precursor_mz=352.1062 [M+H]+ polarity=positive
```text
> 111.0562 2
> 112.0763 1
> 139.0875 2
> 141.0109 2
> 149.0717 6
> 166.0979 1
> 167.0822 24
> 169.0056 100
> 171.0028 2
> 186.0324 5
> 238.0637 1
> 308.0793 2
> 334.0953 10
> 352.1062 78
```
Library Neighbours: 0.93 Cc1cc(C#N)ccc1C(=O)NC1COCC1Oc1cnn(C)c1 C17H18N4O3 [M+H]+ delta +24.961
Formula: C16H18ClN3O4
Name: 3-chloro-5-methoxy-N-[(3S,4S)-4-[(1-methyl-1H-pyrazol-4-yl)oxy]oxolan-3-yl]benzamide
Smiles: COc1cc(Cl)cc(C(=O)NC2COCC2Oc2cnn(C)c2)c1
Instrument: Bruker timsTOF Pro 2
Collision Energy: 20 eV
Ccs: 182.7
